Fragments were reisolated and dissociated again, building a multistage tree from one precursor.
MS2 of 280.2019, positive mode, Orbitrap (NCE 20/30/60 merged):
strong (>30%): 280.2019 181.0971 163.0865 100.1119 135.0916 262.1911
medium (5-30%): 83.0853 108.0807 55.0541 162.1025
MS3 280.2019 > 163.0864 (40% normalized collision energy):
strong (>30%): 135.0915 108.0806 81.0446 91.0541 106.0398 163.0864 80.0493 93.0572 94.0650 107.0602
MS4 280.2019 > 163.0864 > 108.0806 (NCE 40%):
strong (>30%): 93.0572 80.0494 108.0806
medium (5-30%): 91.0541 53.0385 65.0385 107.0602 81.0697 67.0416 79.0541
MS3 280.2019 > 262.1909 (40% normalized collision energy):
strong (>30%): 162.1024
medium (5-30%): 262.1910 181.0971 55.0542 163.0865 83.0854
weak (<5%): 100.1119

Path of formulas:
C15H26N3O2+ -(C6H15NO)-> C9H11N2O+ -(C2HNO)-> C7H10N+
C15H26N3O2+ -(H2O)-> C15H24N3O+
{"adduct": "[M+H]+", "formula": "C15H25N3O2", "smiles": "C1CCCCc2c(C(=O)NC(CO)C(C)CC)n[nH]c21"}
